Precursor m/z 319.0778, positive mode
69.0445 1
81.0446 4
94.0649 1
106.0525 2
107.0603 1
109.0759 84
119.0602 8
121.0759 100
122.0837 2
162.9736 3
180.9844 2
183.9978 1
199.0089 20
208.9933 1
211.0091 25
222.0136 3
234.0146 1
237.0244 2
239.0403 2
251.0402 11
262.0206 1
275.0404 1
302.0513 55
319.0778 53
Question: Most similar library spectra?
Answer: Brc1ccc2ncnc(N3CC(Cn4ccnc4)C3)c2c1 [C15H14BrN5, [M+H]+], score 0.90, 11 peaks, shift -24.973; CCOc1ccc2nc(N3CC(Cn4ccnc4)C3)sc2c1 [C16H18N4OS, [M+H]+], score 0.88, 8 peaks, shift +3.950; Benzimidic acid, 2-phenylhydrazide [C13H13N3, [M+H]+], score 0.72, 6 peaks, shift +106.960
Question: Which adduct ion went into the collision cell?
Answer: [M+H]+
Question: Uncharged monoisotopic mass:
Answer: 318.0706
Question: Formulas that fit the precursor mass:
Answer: C15H15ClN4S (-0.2 ppm), C10H12F2N6O2S (-1.7 ppm), C11H18Cl2F2N2O2 (-2.6 ppm); 39 CHNOPSFCl formulas within 5 ppm
Question: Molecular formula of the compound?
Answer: C15H15ClN4S
Question: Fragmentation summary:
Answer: 302.0513 C15H13ClN3S+; 121.0759 C7H9N2+; 109.0759 C6H9N2+
Question: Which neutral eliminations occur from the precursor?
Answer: H3N (ammonia) to 302.0513
Question: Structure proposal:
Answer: Cc1ccc(Cl)c2sc(N3CC(Cn4ccnc4)C3)nc12
Question: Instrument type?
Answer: Orbitrap ID-X
Question: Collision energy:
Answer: NCE 30
